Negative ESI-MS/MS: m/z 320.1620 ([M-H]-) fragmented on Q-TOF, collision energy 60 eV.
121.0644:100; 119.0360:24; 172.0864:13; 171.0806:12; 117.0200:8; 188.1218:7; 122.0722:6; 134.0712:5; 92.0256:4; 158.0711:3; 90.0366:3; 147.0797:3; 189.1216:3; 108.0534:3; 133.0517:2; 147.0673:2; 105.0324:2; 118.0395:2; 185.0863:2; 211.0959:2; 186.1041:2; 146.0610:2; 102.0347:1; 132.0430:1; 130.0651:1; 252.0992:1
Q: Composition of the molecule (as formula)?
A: C17H19N7
Q: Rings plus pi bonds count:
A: 12
Q: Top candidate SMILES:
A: N#Cc1nccnc1N1CC(c2nc(C3CC3)n[nH]2)C(C2CC2)C1
Q: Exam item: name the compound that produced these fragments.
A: 3-[(3R,4R)-3-cyclopropyl-4-(3-cyclopropyl-1H-1,2,4-triazol-5-yl)pyrrolidin-1-yl]pyrazine-2-carbonitrile
